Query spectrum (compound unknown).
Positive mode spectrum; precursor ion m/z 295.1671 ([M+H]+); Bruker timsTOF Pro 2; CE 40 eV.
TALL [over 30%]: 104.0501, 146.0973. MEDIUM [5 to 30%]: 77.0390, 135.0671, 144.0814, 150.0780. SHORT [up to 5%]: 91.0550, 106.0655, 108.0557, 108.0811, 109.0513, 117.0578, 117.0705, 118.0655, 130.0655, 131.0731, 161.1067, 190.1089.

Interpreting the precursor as [M+H]+ gives M = 295.1671 - 1.0073, i.e. 294.1598 Da.
Candidates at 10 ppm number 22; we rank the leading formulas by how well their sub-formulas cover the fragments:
C16H18N6 +1.8 ppm, 99%
C13H19FN6O -2.1 ppm, 99%
C13H22N6S -9.7 ppm, 99%
C15H23ClN4 -4.4 ppm, 94%
Candidate C16H18N6 preferred (+1.8 ppm, RDBE 11); candidates such as C13H22N6S achieve the same coverage only with more heteroatom kinds.
Diagnostic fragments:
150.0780 C6H8N5+, loss of C10H11N
146.0973 C10H12N+, loss of C6H7N5
144.0814 C10H10N+, loss of C6H9N5
135.0671 C6H7N4+, loss of C10H12N2
131.0731 C9H9N+, loss of C7H10N5
130.0655 C9H8N+, loss of C7H11N5
118.0655 C8H8N+, loss of C8H11N5
104.0501 C7H6N+, loss of C9H13N5
77.0390 C6H5+, loss of C10H14N6; phenyl
Substructures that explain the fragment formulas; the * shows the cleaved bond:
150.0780 *Nc1cc(C)nc2ncnn12
146.0973 *C1CCN(c2ccccc2)C1
144.0814 *C1CCN(c2ccccc2)C1
135.0671 *c1cc(C)nc2ncnn12
Note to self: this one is Cc1cc(NC2CCN(c3ccccc3)C2)n2ncnc2n1, C16H18N6.
